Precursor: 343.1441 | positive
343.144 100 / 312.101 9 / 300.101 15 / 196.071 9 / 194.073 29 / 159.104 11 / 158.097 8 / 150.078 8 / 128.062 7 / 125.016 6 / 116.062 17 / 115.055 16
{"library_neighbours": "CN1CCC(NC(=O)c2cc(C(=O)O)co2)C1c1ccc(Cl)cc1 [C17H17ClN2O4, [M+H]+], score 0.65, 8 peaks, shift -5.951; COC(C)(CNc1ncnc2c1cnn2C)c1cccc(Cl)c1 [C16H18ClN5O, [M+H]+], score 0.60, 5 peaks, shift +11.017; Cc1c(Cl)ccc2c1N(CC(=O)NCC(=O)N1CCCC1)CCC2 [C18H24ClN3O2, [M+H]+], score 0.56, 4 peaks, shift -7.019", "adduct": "[M+H]+", "formula": "C17H19ClN6", "fragments": "312.101 C16H15ClN5+; 300.101 C15H15ClN5+; 194.073 C11H13ClN+; 159.104 C11H13N+; 158.097 C11H12N+; 150.078 C6H8N5+; 116.062 C9H8+; 115.055 C9H7+", "smiles": "CN1CCC(Nc2ncnc3c2cnn3C)C1c1ccc(Cl)cc1", "instrument": "Bruker timsTOF Pro 2", "collision_energy": "stepped 20/40/60 eV", "ccs": "182.4"}
